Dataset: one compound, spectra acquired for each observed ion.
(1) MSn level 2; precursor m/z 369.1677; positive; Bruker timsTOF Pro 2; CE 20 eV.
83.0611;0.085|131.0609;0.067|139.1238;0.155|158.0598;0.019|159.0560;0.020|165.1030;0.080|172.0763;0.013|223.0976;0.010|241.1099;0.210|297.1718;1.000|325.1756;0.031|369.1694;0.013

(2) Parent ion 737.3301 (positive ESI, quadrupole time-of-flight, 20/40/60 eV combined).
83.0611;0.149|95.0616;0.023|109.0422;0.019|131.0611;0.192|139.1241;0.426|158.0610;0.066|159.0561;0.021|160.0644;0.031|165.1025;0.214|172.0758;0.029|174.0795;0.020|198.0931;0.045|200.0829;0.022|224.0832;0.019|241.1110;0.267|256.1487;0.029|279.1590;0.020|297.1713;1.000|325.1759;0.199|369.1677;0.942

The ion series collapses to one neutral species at 368.1604 from 369.1677 as [M+H]+; 368.1614 from 737.3301 as [2M+H]+.
Predicted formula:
C18H20N6O3
Product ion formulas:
from the [2M+H]+ precursor, 369.1677 C18H21N6O3+; 165.1025 C9H13N2O+; 139.1241 C8H15N2+; 131.0611 C8H7N2+; 83.0611 C4H7N2+
Tentative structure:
Cn1nc(C(C)(C)C)cc1C(=O)Nc1cccc(-n2cc(C(=O)O)nn2)c1
Proposed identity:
1-[3-(3-tert-butyl-1-methyl-1H-pyrazole-5-amido)phenyl]-1H-1,2,3-triazole-4-carboxylic acid
